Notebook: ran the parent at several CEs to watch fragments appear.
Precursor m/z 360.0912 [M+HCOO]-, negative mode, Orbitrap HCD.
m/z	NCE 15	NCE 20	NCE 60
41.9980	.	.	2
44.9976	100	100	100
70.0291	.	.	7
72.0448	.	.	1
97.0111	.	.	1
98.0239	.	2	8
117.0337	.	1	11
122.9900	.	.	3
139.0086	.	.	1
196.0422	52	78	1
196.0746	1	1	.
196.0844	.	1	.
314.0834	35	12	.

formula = C17H17NO3S
smiles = CC(O)(CNC(=O)Cc1ccsc1)c1cc2ccccc2o1
